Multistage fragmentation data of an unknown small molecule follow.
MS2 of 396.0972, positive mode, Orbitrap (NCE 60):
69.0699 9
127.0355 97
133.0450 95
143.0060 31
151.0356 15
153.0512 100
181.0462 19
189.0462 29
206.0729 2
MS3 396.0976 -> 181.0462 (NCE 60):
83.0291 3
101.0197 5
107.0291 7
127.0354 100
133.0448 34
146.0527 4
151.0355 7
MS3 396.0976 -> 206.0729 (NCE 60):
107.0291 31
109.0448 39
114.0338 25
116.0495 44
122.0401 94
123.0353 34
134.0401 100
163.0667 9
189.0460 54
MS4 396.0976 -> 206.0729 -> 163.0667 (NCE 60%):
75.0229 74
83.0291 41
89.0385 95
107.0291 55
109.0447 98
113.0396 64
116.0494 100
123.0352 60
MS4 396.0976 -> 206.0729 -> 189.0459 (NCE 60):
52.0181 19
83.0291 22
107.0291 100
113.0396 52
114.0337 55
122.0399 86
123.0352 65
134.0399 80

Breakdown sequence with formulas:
C20H18ClF3NO2+ -(C10H11ClFNO)-> C10H7F2O+
C20H18ClF3NO2+ -(C8H5F3O2)-> C12H13ClN+ -(H3N)-> C12H10Cl+
{"adduct": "[M+H]+", "formula": "C20H17ClF3NO2", "smiles": "O=C(NC1CCOC1c1ccc(Cl)c(F)c1)C1CC1c1c(F)cccc1F"}
